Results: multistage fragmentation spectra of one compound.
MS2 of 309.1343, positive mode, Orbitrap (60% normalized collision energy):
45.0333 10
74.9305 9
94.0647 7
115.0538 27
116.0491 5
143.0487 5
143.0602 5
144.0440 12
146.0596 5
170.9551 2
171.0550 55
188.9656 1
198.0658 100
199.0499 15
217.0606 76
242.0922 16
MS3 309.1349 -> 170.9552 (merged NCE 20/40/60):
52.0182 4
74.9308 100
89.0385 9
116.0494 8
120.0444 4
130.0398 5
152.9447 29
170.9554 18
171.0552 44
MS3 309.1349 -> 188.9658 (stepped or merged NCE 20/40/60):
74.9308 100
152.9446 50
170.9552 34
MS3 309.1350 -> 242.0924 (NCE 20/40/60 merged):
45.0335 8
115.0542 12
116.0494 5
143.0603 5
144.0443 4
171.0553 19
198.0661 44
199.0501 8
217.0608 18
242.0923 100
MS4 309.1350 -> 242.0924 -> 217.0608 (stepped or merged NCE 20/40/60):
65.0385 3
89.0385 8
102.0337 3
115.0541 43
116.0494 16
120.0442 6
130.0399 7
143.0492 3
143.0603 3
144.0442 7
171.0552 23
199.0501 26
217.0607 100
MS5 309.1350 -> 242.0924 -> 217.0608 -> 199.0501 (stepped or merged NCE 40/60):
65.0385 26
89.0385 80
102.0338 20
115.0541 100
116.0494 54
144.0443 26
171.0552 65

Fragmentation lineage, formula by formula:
C17H17N4O2+ -(C4H5N)-> C13H12N3O2+
- What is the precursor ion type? [M+H]+
- Based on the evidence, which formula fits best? C17H16N4O2
- Structure, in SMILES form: O=C(NCCn1cccc1)c1[nH]nc2c1COc1ccccc1-2
